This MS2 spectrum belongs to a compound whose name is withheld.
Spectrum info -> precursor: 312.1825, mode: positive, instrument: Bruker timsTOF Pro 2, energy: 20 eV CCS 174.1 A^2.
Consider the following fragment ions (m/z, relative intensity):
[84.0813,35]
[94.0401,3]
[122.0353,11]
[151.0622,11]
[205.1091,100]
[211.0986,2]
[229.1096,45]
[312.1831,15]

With [M+H]+ as the ion type, we get M = 312.1825 - 1.0073 = 311.1752.
10 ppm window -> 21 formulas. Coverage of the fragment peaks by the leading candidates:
C14H30FNOS2 -0.2 ppm, 87%
C14H22FN5O2 -1.7 ppm, 77%
C17H21N5O +2.0 ppm, 100%
C14H25N5OS -8.9 ppm, 77%
Evidence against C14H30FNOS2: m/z 122.0353 is matched only by C5H4N3O+ from C17H21N5O.
Scoring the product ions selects C17H21N5O (mass error +2.0 ppm, RDBE 10).
Reading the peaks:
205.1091 C10H13N4O+, loss of C7H9N
151.0622 C6H7N4O+, loss of C11H15N
122.0353 C5H4N3O+, loss of C12H18N2
94.0401 C4H4N3+, loss of C13H18N2O
84.0813 C5H10N+, loss of C12H12N4O; tetrahydropyridinium (piperidine type)
Fragmentation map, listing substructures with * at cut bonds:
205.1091 *C1CCN(C(=O)c2nccnc2N)CC1
122.0353 *C(=O)c1nccnc1N
94.0401 *c1nccnc1N
84.0813 *C1CCN(*)CC1
Candidate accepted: Cc1ccc(NC2CCN(C(=O)c3nccnc3N)CC2)cc1, C17H21N5O.
